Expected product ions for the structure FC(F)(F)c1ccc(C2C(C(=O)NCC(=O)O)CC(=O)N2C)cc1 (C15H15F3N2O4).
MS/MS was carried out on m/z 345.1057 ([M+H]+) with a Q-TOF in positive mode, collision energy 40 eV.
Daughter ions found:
**30-100%** 188.068 [C9H9F3N+],185.057 [C10H8F3+]
**5-30%** 242.079 [C12H11F3NO+],165.051 [C10H7F2+]
**0-5%** 270.074 [C13H11F3NO2+],244.095 [C12H13F3NO+],211.037 [C11H6F3O+],183.042 [C10H6F3+],167.067 [C10H9F2+],159.042 [C8H6F3+]
Collision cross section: 179.0
